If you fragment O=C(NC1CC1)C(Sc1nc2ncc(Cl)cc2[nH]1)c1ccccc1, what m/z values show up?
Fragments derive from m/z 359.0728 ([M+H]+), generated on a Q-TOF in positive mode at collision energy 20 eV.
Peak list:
Mz = 359.0733 y = 33 annotation = C17H16ClN4OS+
Mz = 302.0155 y = 43 annotation = C14H9ClN3OS+
Mz = 274.0202 y = 8 annotation = C13H9ClN3S+
Mz = 174.0920 y = 19 annotation = C11H12NO+
Mz = 146.0969 y = 100 annotation = C10H12N+
Mz = 131.0855 y = 2
Mz = 131.0495 y = 14 annotation = C9H7O+
Mz = 129.0703 y = 28
Mz = 103.0545 y = 20 annotation = C8H7+
Mz = 91.0542 y = 3 annotation = C7H7+
CCS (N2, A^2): 184.3
